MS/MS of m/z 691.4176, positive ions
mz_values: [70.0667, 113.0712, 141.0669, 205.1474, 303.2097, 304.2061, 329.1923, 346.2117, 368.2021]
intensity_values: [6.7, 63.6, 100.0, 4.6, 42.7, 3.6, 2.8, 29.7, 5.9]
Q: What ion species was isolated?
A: [2M+H]+
Q: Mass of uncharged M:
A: 345.2052
Q: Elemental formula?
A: C19H27N3O3
Q: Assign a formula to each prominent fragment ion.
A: 346.2117 C19H28N3O3+; 141.0669 C6H9N2O2+; 113.0712 C5H9N2O+; 70.0667 C4H8N+
Q: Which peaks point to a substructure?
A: 70.0667 = pyrrolinium (proline/pyrrolidine immonium)
Q: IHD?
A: 8
Q: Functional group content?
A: amide; urea; benzene ring; pyrrolidine
Q: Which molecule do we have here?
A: (2S)-N2-[4-(cyclohexylmethoxy)phenyl]pyrrolidine-1,2-dicarboxamide
Q: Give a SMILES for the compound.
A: NC(=O)N1CCCC1C(=O)Nc1ccc(OCC2CCCCC2)cc1
Q: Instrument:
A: Bruker timsTOF Pro 2
Q: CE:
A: 40 eV
Q: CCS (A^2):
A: 271.8
